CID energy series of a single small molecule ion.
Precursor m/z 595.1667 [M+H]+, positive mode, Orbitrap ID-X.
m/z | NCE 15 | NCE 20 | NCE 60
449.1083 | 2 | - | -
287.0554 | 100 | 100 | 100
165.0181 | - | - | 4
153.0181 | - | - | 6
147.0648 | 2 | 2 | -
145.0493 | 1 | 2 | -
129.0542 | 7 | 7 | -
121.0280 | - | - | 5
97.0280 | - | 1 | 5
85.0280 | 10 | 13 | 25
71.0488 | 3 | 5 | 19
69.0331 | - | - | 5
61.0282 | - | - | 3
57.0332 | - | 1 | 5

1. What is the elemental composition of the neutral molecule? C27H30O15
2. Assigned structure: CC1OC(OC2C(Oc3c(-c4ccc(O)cc4)oc4cc(O)cc(O)c4c3=O)OC(CO)C(O)C2O)C(O)C(O)C1O
3. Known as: kaempferol 3-neohesperidoside
